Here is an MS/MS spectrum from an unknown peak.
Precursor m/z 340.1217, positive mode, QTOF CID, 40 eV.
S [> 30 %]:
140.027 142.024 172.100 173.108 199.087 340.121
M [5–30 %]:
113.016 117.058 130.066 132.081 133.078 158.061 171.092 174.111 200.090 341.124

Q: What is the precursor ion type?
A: [M+H]+
Q: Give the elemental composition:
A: C19H18ClN3O
Q: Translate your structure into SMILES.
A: Cc1ccc(NC(=O)c2ccc(-n3nc(C)cc3C)cc2)c(Cl)c1
